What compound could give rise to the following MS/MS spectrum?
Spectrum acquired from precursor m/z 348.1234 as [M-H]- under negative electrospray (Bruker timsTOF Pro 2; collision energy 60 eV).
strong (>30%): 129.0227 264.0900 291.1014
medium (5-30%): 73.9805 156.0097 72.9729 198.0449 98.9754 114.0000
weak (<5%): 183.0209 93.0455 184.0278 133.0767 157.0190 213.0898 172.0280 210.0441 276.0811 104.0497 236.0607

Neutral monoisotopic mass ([M-H]-): 348.1234 + 1.0073 = 349.1307 Da
Of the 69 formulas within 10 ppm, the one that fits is C16H20ClN5O2 (+0.4 ppm, RDBE 9).
Here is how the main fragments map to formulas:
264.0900 C13H15ClN3O-, loss of C3H4N2O
198.0449 C8H9ClN3O-, loss of C8H10N2O
184.0278 C7H7ClN3O-, loss of C9H12N2O
129.0227 C5H6ClN2-, loss of C11H13N3O2
114.0000 C4H3ClN2-, loss of C12H16N3O2
98.9754 C3ClN2-, loss of C13H19N3O2
93.0455 C5H5N2-, loss of C11H14ClN3O2
Solution: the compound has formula C16H20ClN5O2 and SMILES CCc1n[nH]c(C(=O)N2CC3CCCC3(c3nnc(C)o3)C2)c1Cl.
